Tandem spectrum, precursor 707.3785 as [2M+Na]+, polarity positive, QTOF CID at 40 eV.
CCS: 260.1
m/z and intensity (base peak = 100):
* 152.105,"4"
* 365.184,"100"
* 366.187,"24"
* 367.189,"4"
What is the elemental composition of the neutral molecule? C20H26N2O3
Can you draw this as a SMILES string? COc1ccc2cc(CNC(=O)N(CCCCO)C3CC3)ccc2c1
Compound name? 3-cyclopropyl-3-(4-hydroxybutyl)-1-[(6-methoxynaphthalen-2-yl)methyl]urea
